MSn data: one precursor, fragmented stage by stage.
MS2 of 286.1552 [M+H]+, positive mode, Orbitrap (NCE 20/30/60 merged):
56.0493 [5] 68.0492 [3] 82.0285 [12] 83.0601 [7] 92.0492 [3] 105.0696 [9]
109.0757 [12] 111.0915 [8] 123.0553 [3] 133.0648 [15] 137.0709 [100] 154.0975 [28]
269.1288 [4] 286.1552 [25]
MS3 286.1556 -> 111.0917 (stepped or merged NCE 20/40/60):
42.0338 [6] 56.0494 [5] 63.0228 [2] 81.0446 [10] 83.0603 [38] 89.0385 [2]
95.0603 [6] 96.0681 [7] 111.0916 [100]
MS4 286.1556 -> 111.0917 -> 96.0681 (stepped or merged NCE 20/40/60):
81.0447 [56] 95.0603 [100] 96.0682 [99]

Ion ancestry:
C16H20N3O2+ -(C10H9NO2)-> C6H11N2+ -(CH3)-> C5H8N2+
- Which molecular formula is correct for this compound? C16H19N3O2
- SMILES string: CCc1nn(C)cc1C(=O)NC1c2ccccc2CC1O
